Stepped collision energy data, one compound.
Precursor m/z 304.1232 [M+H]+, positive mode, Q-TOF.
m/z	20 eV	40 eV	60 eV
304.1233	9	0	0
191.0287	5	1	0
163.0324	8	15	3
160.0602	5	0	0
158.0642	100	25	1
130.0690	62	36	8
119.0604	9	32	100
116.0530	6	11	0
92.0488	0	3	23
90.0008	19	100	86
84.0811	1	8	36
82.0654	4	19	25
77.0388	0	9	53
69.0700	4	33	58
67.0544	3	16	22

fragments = 158.0642 C7H12NOS+, 130.0690 C6H12NS+, 116.0530 C5H10NS+, 92.0488 C6H6N+, 90.0008 C2H4NOS+, 84.0811 C5H10N+, 82.0654 C5H8N+, 77.0388 C6H5+
formula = C14H17N5OS
smiles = O=C(CSc1nnnn1-c1ccccc1)NC1CCCC1
